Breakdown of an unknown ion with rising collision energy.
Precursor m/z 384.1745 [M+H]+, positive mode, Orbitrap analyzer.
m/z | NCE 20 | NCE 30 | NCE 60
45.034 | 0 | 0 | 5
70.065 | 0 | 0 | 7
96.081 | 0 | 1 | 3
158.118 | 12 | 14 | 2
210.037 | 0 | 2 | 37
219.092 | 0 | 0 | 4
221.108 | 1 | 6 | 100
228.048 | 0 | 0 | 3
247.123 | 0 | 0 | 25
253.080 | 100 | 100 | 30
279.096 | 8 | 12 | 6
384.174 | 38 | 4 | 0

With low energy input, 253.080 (C15H13N2S+) is the prominent product ion; with high energy input, 221.108 (C15H13N2+) is.
Fragments	279.096 C17H15N2S+, 253.080 C15H13N2S+, 247.123 C17H15N2+, 221.108 C15H13N2+, 210.037 C13H8NS+, 158.118 C8H16NO2+
Formula	C21H25N3O2S
Name	quetiapine
Smiles	OCCOCCN1CCN(C2=Nc3ccccc3Sc3ccccc32)CC1
